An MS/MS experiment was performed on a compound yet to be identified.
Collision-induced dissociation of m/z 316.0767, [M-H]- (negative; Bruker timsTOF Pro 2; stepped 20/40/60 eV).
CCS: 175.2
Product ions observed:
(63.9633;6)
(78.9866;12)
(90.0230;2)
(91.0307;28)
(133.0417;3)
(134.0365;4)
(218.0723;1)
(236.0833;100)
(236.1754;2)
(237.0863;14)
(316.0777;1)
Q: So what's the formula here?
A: C15H15N3O3S
Q: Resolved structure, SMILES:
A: CS(=O)(=O)CC(NC(=O)c1cc(C#N)c[nH]1)c1ccccc1
